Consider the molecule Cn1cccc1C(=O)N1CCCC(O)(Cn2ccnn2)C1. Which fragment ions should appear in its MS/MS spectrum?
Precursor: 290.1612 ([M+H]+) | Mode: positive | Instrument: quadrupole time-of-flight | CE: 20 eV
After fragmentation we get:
#peak_mz, Abund, Annotation
108.045, 999, C6H6NO+
209.104, 113, C9H13N4O2+
290.162, 82, C14H20N5O2+
165.114, 79, C8H13N4+
96.082, 52, C6H10N+
